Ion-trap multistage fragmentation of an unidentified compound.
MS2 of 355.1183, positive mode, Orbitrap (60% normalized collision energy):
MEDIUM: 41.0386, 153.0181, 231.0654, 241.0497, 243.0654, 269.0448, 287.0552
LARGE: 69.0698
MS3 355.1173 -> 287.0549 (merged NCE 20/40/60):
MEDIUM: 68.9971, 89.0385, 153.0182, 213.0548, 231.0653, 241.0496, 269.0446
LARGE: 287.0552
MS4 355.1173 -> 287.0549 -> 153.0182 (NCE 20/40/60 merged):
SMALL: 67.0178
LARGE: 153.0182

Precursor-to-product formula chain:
C20H19O6+ -(C5H8)-> C15H11O6+
ADDUCT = [M+H]+
FORMULA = C20H18O6
CLASS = Isoflavonoids
NP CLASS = Shikimates and Phenylpropanoids > Isoflavonoids > Isoflavones
SMILES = CC(C)=CCc1cc(-c2coc3cc(O)cc(O)c3c2=O)cc(O)c1O
NAME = Glycyrrhisoflavone
MAIN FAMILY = Fabaceae
